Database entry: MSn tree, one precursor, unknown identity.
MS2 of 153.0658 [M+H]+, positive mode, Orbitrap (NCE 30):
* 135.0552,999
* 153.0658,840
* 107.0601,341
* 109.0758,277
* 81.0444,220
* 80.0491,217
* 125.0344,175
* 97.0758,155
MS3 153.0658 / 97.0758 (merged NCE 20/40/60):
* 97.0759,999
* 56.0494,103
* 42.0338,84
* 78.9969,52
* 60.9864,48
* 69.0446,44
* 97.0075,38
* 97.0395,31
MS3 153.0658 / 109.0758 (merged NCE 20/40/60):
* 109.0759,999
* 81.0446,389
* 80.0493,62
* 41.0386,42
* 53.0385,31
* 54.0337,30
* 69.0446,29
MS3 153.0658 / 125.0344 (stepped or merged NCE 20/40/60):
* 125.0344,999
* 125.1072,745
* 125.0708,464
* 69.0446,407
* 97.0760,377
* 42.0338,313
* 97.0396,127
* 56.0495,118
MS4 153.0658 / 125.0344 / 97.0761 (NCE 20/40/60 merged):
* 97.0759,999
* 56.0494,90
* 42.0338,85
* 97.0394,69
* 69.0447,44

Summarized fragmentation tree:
C7H9N2O2+, minus C2O2 gives C5H9N2+
C7H9N2O2+, minus CO2 gives C6H9N2+
C7H9N2O2+, minus C2H4 gives C5H5N2O2+
Formula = C7H8N2O2
Smiles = O=C(O)c1cnn2c1CCC2
